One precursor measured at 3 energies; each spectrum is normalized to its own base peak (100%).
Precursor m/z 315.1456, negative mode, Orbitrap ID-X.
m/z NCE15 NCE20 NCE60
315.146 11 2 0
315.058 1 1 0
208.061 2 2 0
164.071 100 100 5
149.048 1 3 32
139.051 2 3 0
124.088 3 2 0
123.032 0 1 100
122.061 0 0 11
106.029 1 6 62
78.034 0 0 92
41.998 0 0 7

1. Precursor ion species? [M-H]-
2. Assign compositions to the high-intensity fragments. 164.071 C9H10NO2-; 149.048 C6H5N4O-; 122.061 C7H8NO-; 106.029 C6H4NO-; 78.034 C5H4N-
3. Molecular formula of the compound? C16H20N4O3
4. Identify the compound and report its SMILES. C(=O)(Nc1ccc2c(c1)OC(C)(C)O2)Nc1cn(C)nc1CC
